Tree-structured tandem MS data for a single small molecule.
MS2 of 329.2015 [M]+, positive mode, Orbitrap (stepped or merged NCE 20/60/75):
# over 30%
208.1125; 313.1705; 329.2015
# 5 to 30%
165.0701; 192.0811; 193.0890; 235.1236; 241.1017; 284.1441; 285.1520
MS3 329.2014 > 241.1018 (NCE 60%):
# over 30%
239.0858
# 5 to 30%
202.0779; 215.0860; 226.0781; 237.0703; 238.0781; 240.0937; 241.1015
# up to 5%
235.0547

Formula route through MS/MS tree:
C23H25N2+ -(C4H12N2)-> C19H13+
{"formula": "C23H25N2+", "class": "Benzene and substituted derivatives / Diphenylmethanes", "name": "Malachite green cation", "smiles": "C[N+](C)=C1C=CC(=C(c2ccccc2)c2ccc(N(C)C)cc2)C=C1"}
